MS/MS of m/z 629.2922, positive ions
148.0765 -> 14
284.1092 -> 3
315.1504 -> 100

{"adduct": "[2M+H]+", "formula": "C18H19FN2O2", "smiles": "CNC(=O)c1ccc(CN(C)C(=O)Cc2ccccc2F)cc1", "instrument": "Bruker timsTOF Pro 2", "collision_energy": "40 eV", "ccs": "230.3"}
